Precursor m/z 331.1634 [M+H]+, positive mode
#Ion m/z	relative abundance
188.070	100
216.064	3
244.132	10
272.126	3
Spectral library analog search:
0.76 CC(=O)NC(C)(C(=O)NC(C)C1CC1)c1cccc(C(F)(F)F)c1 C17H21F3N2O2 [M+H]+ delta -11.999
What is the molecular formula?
C16H21F3N2O2
Note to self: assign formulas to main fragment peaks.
244.132 C13H17F3N+, 188.070 C11H10NO2+
Structural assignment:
CC(=O)NC(C)(C(=O)NCC(C)C)c1cccc(C(F)(F)F)c1
Which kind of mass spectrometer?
Bruker timsTOF Pro 2
Which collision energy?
40 eV
Collision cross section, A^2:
173.7
